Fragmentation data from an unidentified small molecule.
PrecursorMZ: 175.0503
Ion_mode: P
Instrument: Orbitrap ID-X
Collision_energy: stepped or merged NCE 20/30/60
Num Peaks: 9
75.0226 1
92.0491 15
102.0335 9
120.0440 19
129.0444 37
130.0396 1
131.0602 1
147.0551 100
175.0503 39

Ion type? [M+H]+
Predicted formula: C9H6N2O2
Output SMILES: OC(=O)c1ccc2cccnc2n1
